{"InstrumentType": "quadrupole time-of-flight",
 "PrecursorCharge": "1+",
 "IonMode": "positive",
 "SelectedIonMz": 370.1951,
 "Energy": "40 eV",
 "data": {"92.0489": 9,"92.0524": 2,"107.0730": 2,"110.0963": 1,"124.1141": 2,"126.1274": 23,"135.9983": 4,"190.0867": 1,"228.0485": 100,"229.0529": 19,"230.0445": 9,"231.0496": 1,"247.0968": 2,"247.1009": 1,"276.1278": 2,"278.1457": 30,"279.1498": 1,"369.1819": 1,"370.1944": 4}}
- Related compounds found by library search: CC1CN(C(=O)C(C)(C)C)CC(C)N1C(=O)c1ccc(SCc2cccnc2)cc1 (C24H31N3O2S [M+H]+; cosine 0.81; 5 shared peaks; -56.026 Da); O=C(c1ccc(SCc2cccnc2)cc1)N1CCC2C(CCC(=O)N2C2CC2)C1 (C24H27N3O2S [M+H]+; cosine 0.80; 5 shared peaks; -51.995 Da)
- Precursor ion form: [M+H]+
- What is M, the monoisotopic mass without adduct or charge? 369.1875
- Give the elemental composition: C21H27N3OS
- Determine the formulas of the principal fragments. 278.1457 C15H22N2OS+; 228.0485 C13H10NOS+; 126.1274 C8H16N+
- Which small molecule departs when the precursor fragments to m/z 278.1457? C6H6N
- Which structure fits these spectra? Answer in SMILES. CN1CCC(C)(CNC(=O)c2ccc(SCc3cccnc3)cc2)CC1
